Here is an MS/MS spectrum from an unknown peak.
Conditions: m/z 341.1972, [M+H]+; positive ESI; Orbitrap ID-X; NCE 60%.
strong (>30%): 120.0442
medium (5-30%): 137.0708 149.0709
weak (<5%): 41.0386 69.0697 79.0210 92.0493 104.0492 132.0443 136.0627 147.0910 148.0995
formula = C19H24N4O2
groups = benzene ring
smiles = N=C(N)c1ccc(OCCCCCOc2ccc(C(=N)N)cc2)cc1
name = pentamidine
